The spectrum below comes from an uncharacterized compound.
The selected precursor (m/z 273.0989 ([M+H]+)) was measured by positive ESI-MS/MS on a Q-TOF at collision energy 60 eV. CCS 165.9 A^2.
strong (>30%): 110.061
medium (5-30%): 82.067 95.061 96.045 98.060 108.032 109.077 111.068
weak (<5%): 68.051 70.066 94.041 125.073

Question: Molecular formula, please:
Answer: C13H12N4O3
Question: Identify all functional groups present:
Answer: furan, pyrimidine
Question: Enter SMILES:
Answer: c1nc(C)c(C)c(=O)n1Cc1nc(-c2ccco2)no1
Question: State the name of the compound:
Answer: 3-{[3-(furan-2-yl)-1,2,4-oxadiazol-5-yl]methyl}-5,6-dimethyl-3,4-dihydropyrimidin-4-one
